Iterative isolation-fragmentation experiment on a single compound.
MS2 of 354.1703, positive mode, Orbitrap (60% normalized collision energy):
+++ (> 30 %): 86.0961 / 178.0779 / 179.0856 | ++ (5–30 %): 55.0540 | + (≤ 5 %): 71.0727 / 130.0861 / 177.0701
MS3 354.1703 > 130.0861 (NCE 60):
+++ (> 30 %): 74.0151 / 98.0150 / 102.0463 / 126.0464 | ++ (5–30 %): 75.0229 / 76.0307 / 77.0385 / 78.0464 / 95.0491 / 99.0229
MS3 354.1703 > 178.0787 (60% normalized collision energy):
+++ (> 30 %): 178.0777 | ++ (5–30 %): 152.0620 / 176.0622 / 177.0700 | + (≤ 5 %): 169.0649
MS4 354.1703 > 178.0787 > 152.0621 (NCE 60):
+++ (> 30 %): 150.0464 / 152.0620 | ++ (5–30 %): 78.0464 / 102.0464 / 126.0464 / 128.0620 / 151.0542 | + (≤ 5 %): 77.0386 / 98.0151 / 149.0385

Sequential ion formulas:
C21H24NO4+ -(C15H12O2)-> C6H12NO2+
C21H24NO4+ -(C7H14NO4)-> C14H10+ -(C2H2)-> C12H8+
Q: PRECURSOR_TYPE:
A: [M+H]+
Q: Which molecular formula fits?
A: C21H23NO4
Q: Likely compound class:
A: Benzenoids / Fluorenes
Q: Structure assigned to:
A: Fmoc-N-Me-Val-OH
Q: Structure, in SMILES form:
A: CC(C)C(C(=O)O)N(C)C(=O)OCC1c2ccccc2-c2ccccc21
